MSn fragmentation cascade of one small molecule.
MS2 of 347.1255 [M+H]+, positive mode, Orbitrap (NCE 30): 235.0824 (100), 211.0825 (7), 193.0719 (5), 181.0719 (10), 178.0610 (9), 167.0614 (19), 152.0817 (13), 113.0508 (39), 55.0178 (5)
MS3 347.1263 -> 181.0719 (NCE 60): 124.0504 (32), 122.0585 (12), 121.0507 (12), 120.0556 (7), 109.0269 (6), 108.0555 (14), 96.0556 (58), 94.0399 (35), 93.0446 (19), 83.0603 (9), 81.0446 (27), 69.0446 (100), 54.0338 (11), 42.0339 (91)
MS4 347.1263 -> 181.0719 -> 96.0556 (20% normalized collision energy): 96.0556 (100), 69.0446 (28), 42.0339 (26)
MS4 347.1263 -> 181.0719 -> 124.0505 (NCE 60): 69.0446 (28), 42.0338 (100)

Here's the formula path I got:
C15H16FN6O3+ -(C8H7FN2O)-> C7H9N4O2+ -(C2H3NO)-> C5H6N3O+
1. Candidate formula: C15H15FN6O3
2. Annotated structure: Cn1c(=O)n(C)c(=O)c2c1ncn2CCC(=O)Nc1ccncc1F
